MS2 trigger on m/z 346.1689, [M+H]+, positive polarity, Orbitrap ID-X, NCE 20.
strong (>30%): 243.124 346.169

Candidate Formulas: C13H28FNO6S (-1.5 ppm), C12H23F4N5S (+1.7 ppm), C17H23N5OS (-2.1 ppm), C9H25ClFN9S (-2.9 ppm), C18H24N3O2P (+2.9 ppm); 23 CHNOPSFCl formulas within 5 ppm
Formula: C17H23N5OS
Smiles: Cn1c(N2CCCC(C(=O)N3CCSCC3)C2)nc2cccnc21
